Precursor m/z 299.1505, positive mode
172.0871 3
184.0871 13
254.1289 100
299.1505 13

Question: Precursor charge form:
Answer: [M+H]+
Question: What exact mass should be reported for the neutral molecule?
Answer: 298.1430
Question: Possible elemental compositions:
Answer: C16H18N4O2 (+0.8 ppm), C10H24Cl2N6 (-2.4 ppm), C13H22ClF3N2 (+2.9 ppm), C13H19FN4O3 (-3.0 ppm); 13 CHNOPSFCl formulas within 5 ppm
Question: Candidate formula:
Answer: C16H18N4O2
Question: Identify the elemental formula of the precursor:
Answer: C16H19N4O2+
Question: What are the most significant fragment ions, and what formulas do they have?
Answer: 254.1289 C15H16N3O+, 184.0871 C11H10N3+
Question: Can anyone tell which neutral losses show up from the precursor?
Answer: CH3NO (formamide (or NH3 + CO)) to 254.1289
Question: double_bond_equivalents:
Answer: 10
Question: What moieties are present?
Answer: amide, alcohol, benzene ring, piperidine, pyrimidine
Question: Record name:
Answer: 4-hydroxy-1-(2-phenylpyrimidin-4-yl)piperidine-4-carboxamide
Question: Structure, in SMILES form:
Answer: NC(=O)C1(O)CCN(c2ccnc(-c3ccccc3)n2)CC1
Question: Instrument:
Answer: Orbitrap ID-X
Question: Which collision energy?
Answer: 45% (normalized)
